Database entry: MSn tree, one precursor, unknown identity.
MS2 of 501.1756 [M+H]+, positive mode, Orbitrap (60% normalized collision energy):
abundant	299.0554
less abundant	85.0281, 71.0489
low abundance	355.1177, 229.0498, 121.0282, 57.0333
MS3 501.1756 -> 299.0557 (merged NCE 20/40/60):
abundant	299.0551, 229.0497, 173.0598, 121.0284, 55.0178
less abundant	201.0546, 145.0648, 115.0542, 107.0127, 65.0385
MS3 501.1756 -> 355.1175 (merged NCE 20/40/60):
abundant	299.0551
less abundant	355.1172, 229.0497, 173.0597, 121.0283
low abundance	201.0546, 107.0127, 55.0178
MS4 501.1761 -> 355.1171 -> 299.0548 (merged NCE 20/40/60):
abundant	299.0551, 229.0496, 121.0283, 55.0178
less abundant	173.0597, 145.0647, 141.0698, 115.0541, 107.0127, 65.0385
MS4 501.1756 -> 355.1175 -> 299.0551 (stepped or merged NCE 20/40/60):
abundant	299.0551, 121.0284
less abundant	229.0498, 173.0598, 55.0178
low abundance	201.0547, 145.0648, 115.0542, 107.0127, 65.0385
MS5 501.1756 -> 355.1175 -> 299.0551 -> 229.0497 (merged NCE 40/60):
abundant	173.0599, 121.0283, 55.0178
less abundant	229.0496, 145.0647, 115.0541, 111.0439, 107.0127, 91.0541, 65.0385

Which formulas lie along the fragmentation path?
C26H29O10+ -(C10H18O4)-> C16H11O6+
C26H29O10+ -(C6H10O4)-> C20H19O6+ -(C4H8)-> C16H11O6+ -(C3H2O2)-> C13H9O4+
{"formula": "C26H28O10", "np_class": "Shikimates and Phenylpropanoids; Flavonoids", "smiles": "CC(C)=CCc1c(O)cc(O)c2c(=O)c(OC3OC(C)C(O)C(O)C3O)c(-c3ccc(O)cc3)oc12", "name": "Baohuoside II"}
